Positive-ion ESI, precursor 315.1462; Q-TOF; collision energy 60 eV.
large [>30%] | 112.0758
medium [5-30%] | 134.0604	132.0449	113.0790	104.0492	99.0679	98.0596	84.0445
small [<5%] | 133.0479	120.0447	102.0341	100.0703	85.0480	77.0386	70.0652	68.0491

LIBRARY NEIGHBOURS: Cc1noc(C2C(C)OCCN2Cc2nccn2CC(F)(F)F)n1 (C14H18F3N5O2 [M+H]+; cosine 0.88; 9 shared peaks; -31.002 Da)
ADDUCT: [M+H]+
NEUTRAL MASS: 314.1379
FORMULA: C16H18N4O3
FRAGMENTS: 134.0604 C8H8NO+; 132.0449 C8H6NO+; 112.0758 C6H10NO+; 98.0596 C5H8NO+; 84.0445 C4H6NO+
DIAGNOSTIC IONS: 77.0386 = phenyl
SMILES: Cc1noc(C2C(C)OCCN2Cc2nc3ccccc3o2)n1
NAME: 2-{[(2R,3S)-2-methyl-3-(3-methyl-1,2,4-oxadiazol-5-yl)morpholin-4-yl]methyl}-1,3-benzoxazole
